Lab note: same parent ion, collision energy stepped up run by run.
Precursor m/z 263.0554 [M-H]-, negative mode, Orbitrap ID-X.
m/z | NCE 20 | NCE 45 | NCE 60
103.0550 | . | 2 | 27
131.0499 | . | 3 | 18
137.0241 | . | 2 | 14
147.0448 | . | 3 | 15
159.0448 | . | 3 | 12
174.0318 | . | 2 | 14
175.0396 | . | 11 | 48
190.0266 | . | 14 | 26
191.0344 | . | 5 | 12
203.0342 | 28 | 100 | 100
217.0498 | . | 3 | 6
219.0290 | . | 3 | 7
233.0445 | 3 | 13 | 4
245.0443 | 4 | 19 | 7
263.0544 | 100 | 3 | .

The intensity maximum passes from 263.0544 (C13H11O6-) at low energy to 203.0342 (C11H7O4-) at high energy.
Annotated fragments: 245.0443 C13H9O5-; 233.0445 C12H9O5-; 203.0342 C11H7O4-; 191.0344 C10H7O4-; 190.0266 C10H6O4-; 175.0396 C10H7O3-; 174.0318 C10H6O3-; 159.0448 C10H7O2-. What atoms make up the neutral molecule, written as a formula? C13H12O6. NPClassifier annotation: Polyketides > Chromanes. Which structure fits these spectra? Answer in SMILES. CC1(O)Cc2oc3cc(O)c(O)cc3c(=O)c2CO1. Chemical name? Penialidin F.
